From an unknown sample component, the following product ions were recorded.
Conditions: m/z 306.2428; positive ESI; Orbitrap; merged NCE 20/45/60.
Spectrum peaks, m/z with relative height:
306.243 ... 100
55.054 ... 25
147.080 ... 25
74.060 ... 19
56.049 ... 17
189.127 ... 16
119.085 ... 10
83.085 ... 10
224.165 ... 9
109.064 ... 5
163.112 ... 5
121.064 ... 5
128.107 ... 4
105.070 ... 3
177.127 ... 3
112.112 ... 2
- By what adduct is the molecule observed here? [M+H]+
- Predicted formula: C19H31NO2
- Structural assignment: Cc1ccc(C(C)C)c(OCC(O)CNC2CCCCC2)c1
